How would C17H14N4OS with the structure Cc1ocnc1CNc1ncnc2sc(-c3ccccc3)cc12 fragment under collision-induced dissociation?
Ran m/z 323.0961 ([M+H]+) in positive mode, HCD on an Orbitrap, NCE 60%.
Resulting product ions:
43.018 338
69.033 526
96.044 999
114.055 35
140.049 47
168.068 37
174.037 30
186.037 44
201.048 32
211.032 459
228.059 570
229.043 24
